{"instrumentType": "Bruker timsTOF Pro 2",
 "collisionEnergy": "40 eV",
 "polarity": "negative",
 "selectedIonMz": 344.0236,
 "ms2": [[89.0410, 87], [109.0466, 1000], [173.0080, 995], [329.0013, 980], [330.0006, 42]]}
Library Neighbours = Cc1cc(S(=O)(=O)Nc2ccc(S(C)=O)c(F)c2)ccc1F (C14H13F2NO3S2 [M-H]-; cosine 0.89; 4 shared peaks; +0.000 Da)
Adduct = [M-H]-
Candidate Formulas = C13H13Cl2F4NO (-0.5 ppm), C14H13F2NO3S2 (+1.1 ppm), C8H11Cl2F2N7O2 (-3.1 ppm), C17H7N5O2S (-3.4 ppm), C9H16NO9PS (+7.4 ppm); 107 CHNOPSFCl formulas within 10 ppm
Formula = C14H13F2NO3S2
Neutral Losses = CH3 (a methyl radical) to 329.0013
Groups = aniline nitrogen; sulfonamide; benzene ring; aryl fluoride
Smiles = Cc1ccc(F)c(S(=O)(=O)Nc2ccc(S(C)=O)c(F)c2)c1
Name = 2-fluoro-N-(3-fluoro-4-methanesulfinylphenyl)-5-methylbenzene-1-sulfonamide
